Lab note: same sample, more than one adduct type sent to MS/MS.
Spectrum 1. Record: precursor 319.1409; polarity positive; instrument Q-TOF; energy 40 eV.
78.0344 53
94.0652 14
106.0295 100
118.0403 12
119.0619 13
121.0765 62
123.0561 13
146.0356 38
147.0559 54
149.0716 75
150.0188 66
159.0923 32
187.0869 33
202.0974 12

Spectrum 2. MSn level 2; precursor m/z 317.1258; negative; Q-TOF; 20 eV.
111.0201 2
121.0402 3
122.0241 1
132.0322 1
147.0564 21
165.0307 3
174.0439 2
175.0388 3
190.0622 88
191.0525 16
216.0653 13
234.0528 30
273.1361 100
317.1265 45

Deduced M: 318.1336 from 319.1409 as [M+H]+; 318.1331 from 317.1258 as [M-H]-.
1. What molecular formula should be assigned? C15H18N4O4
2. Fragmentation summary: from the [M-H]- precursor, 273.1361 C14H17N4O2-; 147.0564 C8H7N2O-
3. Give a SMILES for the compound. CC(NC(=O)c1ccnc(C(=O)O)c1)c1nc(C(C)(C)C)no1
